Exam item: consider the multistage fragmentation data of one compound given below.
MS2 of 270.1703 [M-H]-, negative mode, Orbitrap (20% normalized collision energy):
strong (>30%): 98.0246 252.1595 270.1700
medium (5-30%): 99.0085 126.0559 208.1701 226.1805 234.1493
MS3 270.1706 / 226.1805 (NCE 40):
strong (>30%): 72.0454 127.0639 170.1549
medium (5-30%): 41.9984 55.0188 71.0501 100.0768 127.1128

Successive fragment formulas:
C14H24NO4-, minus CO2 gives C13H24NO2-
Q: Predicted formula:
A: C14H25NO4
Q: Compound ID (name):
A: 4-oxo-4-(3-oxodecan-2-ylamino)butanoic acid
Q: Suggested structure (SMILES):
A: CCCCCCCC(=O)C(C)NC(=O)CCC(=O)O
